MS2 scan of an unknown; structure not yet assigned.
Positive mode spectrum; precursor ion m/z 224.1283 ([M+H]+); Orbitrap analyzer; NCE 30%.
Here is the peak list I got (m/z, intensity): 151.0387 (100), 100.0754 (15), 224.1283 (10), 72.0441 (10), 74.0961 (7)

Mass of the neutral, [M+H]+ basis: 224.1283 - 1.0073 = 223.1210 Da
At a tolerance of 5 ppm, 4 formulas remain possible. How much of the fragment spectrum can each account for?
C12H17NO3 +0.8 ppm, 100%
C10H19F2NS +1.8 ppm, 81%
C9H18FNO4 -4.3 ppm, 24%
C7H18ClN5O +4.6 ppm, 24%
Flag: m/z 100.0754 has no C10H19F2NS-derived formula; C12H17NO3 gives C5H10NO+.
C12H17NO3 is favoured by the fragmentation data (+0.8 ppm; RDBE 5).
Subformula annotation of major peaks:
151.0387 C8H7O3+, loss of diethylamine (C4H11N)
100.0754 C5H10NO+, loss of C7H8O2
74.0961 C4H12N+, loss of C8H6O3
72.0441 C3H6NO+, loss of C9H12O2
Thus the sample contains Ethamivan (C12H17NO3), drawn as CCN(CC)C(=O)c1ccc(O)c(OC)c1.
What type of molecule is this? Phenols / Methoxyphenols
